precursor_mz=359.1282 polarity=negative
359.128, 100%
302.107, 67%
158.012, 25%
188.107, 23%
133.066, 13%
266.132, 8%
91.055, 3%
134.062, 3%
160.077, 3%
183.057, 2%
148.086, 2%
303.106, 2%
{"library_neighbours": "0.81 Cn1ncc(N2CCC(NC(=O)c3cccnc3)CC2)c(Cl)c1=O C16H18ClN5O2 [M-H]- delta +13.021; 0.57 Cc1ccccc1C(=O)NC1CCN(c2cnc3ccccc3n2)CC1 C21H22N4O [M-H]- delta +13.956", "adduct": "[M-H]-", "candidate_formulas": "C18H21ClN4O2 (+0.5 ppm), C15H25Cl2F3N2 (+2.2 ppm), C11H18ClFN10O (+4.8 ppm), C9H22F2N8OS2 (+8.0 ppm); 90 CHNOPSFCl formulas within 10 ppm", "formula": "C18H21ClN4O2", "precursor_ion": "C18H20ClN4O2-", "fragments": "188.107 C12H14NO-; 158.012 C5H5ClN3O-; 133.066 C9H9O-; 91.055 C7H7-", "smiles": "Cc1ccccc1C(=O)NC1CCN(c2cnn(C)c(=O)c2Cl)CC1", "instrument": "Bruker timsTOF Pro 2", "collision_energy": "stepped 20/40/60 eV", "ccs": "191.3"}
